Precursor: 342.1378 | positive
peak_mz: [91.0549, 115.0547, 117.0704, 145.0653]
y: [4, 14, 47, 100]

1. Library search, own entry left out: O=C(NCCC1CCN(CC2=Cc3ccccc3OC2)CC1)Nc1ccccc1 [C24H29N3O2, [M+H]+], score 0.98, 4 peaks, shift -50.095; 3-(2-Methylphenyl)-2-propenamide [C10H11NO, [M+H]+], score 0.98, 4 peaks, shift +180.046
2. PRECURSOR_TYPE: [M+H]+
3. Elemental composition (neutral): C19H20ClN3O
4. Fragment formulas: 145.0653 C10H9O+, 117.0704 C9H9+, 115.0547 C9H7+
5. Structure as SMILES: O=C(c1cccc2c1CCC2)N1CCN(c2ncccc2Cl)CC1
6. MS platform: Bruker timsTOF Pro 2
7. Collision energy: 40 eV
8. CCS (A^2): 178.0
